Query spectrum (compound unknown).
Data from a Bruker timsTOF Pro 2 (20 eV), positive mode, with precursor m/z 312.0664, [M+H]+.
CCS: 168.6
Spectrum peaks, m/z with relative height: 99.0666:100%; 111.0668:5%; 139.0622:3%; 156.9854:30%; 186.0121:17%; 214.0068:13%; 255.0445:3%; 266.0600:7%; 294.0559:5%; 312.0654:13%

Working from [M+H]+: M = 312.0664 - 1.0073 = 311.0591 Da.
formula_candidates=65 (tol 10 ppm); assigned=C12H11ClFN5O2; error=+1.9 ppm; rdbe=9
With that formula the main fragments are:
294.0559 C12H10ClFN5O+, loss of water (H2O)
266.0600 C11H10ClFN5+, loss of CH2O2
214.0068 C9H6ClFNO2+, loss of C3H6N4
186.0121 C8H6ClFNO+, loss of C4H6N4O
156.9854 C7H3ClFO+, loss of C5H9N5O
111.0668 C4H7N4+, loss of C8H5ClFNO2
99.0666 C3H7N4+, loss of C9H5ClFNO2
Fragmentation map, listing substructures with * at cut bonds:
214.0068 *C(=O)CNC(=O)c1c(F)cccc1Cl
186.0121 *CNC(=O)c1c(F)cccc1Cl
156.9854 *C(=O)c1c(F)cccc1Cl
99.0666 *Nc1n[nH]c(C)n1
Formula C12H11ClFN5O2 - structure Cc1nc(NC(=O)CNC(=O)c2c(F)cccc2Cl)n[nH]1.
